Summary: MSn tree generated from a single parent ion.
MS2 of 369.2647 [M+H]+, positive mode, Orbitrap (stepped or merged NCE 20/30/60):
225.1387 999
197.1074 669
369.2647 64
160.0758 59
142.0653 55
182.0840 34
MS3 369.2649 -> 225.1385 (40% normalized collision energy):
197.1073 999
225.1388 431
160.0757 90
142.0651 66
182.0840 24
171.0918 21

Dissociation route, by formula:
C22H33N4O+ -(C7H16N2O)-> C15H17N2+
- Best-fit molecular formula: C22H32N4O
- Predicted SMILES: C1CCCN1CC(O)CNCc1cc2ccccc2nc1N1CCCCC1
